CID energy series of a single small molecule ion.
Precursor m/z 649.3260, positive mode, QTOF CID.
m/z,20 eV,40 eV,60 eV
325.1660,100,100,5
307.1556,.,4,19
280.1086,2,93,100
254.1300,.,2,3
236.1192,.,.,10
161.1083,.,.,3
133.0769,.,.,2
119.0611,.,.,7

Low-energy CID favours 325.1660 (C18H21N4O2+), whereas high-energy CID favours 280.1086 (C16H14N3O2+).
{"adduct": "[2M+H]+", "fragments": "325.1660 C18H21N4O2+; 307.1556 C18H19N4O+; 280.1086 C16H14N3O2+; 236.1192 C15H14N3+", "formula": "C18H20N4O2", "smiles": "CCNC(=O)c1ccc(C)c(NC(=O)c2ccnc(C3CC3)n2)c1"}
